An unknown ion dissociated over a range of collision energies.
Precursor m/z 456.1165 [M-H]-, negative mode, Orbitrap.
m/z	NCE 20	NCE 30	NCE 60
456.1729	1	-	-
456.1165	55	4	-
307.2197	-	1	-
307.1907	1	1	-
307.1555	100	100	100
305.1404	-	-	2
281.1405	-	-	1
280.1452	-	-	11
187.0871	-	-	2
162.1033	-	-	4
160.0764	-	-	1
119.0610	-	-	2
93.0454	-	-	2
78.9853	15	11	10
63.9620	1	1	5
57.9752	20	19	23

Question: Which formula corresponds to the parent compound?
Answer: C21H23N5O3S2
Question: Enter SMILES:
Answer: c1cc(NC2=NC3CS(=O)(=O)CC3S2)ccc1C(=O)N1CCN(c2ccccn2)CC1
